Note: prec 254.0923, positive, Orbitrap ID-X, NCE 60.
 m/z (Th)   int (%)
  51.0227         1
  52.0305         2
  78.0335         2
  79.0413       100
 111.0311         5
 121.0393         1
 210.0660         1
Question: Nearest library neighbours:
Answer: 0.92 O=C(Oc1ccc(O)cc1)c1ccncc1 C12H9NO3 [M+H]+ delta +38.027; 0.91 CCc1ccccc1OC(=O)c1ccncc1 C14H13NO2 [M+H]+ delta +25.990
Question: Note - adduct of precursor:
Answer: [M+H]+
Question: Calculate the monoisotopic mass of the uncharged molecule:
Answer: 253.0851
Question: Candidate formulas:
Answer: C14H11N3O2 (-0.4 ppm), C9H14F3N3S (-4.1 ppm), C8H17Cl2N5 (-4.3 ppm), C11H12FN3O3 (-4.9 ppm); 9 CHNOPSFCl formulas within 5 ppm
Question: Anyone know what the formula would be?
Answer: C14H11N3O2
Question: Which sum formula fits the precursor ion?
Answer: C14H12N3O2+
Question: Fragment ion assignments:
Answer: 79.0413 C5H5N+
Question: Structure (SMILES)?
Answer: COc1ccccc1-c1noc(-c2ccncc2)n1
